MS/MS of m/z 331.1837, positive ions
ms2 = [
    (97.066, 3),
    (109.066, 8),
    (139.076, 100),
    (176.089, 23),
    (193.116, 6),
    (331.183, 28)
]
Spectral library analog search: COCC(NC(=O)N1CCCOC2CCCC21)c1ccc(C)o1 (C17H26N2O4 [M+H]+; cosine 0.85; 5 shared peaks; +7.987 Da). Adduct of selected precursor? [M+H]+. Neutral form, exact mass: 330.1755. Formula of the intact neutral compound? C16H24F2N2O3. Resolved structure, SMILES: COCC(NC(=O)C1CCN(CC(F)F)CC1)c1ccc(C)o1. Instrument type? Bruker timsTOF Pro 2. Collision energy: 20 eV. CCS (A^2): 178.7.
